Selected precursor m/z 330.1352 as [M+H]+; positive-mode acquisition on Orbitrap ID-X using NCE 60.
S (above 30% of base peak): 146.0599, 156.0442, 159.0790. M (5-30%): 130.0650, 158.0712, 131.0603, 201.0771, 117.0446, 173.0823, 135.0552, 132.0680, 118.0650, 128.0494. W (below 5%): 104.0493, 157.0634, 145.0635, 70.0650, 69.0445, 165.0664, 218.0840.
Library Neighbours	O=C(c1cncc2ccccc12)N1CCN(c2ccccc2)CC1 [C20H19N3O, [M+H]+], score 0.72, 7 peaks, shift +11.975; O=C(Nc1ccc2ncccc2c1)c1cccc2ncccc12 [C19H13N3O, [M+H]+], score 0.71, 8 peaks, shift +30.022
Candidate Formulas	C19H15N5O (+0.8 ppm), C19H23NS2 (+2.2 ppm), C14H15F4N5 (+4.8 ppm); 24 CHNOPSFCl formulas within 5 ppm
Formula	C19H15N5O
Fragments	201.0771 C10H9N4O+, 173.0823 C9H9N4+, 159.0790 C9H9N3+, 158.0712 C9H8N3+, 156.0442 C10H6NO+, 135.0552 C7H7N2O+, 130.0650 C9H8N+, 117.0446 C7H5N2+
Smiles	c1cc(CNC(=O)c2cncc3ccccc23)cc(-n2ccnc2)n1
